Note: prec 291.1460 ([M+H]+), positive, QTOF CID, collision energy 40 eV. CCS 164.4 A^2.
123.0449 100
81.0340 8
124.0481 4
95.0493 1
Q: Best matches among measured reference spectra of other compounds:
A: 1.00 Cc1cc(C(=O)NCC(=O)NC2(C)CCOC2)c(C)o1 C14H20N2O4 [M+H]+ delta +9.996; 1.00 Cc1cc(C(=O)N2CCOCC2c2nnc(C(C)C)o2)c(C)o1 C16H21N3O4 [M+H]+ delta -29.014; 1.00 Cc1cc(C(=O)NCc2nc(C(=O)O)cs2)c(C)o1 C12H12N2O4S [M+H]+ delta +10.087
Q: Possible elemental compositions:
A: C12H23N2O4P (-2.8 ppm), C14H18N4O3 (+2.9 ppm), C8H20F2N4O5 (-5.0 ppm), C14H21ClF2N2 (+8.9 ppm); 19 CHNOPSFCl formulas within 10 ppm
Q: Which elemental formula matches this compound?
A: C14H18N4O3
Q: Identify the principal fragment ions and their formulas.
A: 123.0449 C7H7O2+, 81.0340 C5H5O+
Q: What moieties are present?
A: amide, morpholine, furan
Q: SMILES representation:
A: Cc1cc(C(=O)N2CCOC(Cn3ccnn3)C2)c(C)o1
